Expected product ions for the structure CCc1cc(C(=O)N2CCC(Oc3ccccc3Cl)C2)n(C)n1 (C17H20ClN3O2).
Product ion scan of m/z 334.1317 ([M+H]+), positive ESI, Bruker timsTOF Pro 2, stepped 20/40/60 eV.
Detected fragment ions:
strong (>30%): 334.1326 166.0983
medium (5-30%): 206.1296 137.0717 123.0924 109.0768
weak (<5%): 153.0111 125.0160 96.0450 95.0611
